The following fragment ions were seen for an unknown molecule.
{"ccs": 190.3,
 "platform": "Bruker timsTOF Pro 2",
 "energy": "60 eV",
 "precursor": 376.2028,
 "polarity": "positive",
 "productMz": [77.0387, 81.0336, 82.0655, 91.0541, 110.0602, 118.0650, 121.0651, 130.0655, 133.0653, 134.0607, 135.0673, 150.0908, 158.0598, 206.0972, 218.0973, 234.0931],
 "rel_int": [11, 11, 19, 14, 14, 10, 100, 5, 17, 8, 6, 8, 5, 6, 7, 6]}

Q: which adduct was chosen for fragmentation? [M+H]+. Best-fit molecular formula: C23H25N3O2. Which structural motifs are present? amide, methoxy, secondary amine, benzene ring, indole, pyrrolidine. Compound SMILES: COc1ccc(C(CNC(=O)C23CC(CN2)C3)c2c[nH]c3ccccc23)cc1. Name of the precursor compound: N-[2-(1H-indol-3-yl)-2-(4-methoxyphenyl)ethyl]-2-azabicyclo[2.1.1]hexane-1-carboxamide.
